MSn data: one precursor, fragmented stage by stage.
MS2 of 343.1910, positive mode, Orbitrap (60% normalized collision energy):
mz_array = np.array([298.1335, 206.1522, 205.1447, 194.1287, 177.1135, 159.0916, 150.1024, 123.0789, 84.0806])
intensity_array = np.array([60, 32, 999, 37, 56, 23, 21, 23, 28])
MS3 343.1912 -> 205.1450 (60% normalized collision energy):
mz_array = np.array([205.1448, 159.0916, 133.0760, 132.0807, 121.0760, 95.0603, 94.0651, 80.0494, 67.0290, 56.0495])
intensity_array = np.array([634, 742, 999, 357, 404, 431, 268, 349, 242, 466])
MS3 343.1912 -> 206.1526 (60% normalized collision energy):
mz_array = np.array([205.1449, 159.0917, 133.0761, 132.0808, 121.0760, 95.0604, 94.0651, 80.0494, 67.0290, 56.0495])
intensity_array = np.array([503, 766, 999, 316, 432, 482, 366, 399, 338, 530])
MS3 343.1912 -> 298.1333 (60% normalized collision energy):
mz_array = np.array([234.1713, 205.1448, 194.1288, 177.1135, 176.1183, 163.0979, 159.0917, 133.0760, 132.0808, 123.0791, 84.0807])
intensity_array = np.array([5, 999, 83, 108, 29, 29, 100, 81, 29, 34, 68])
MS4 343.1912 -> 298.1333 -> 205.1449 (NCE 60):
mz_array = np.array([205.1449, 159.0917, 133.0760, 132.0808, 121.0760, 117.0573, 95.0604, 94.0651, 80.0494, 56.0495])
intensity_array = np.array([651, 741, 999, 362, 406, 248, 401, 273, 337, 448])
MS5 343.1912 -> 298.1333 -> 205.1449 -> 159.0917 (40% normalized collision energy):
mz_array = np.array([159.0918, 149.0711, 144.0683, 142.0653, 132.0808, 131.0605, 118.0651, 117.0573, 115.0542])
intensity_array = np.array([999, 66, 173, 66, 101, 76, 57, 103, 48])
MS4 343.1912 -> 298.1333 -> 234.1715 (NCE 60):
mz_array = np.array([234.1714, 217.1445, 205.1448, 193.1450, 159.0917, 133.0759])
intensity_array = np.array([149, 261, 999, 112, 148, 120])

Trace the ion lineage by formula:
C14H27N6O2S+ -(C3H10N2O2S)-> C11H17N4+
C14H27N6O2S+ -(C3H9N2O2S)-> C11H18N4+
C14H27N6O2S+ -(C2H7N)-> C12H20N5O2S+ -(CH3NO2S)-> C11H17N4+ -(CH6N2)-> C10H11N2+
C14H27N6O2S+ -(C2H7N)-> C12H20N5O2S+ -(O2S)-> C12H20N5+
{"adduct": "[M+H]+", "formula": "C14H26N6O2S", "smiles": "Cc1cc(N2CCCCC2)nc(NCCNS(=O)(=O)N(C)C)n1"}
